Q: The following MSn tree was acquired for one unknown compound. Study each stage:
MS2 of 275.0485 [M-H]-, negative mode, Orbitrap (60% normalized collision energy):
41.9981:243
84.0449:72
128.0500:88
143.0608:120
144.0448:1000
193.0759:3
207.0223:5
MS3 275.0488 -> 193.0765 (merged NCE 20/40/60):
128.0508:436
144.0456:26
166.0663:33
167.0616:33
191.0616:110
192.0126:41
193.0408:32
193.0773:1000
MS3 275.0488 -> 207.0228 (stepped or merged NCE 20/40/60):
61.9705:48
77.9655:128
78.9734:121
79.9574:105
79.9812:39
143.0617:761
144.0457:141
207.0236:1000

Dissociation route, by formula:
C13H11N2O3S- -(C4H4O)-> C9H7N2O2S-
Which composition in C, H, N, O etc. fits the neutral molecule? C13H12N2O3S. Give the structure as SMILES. O=C(NS(=O)(=O)c1cccc2ncccc12)C1CC1.
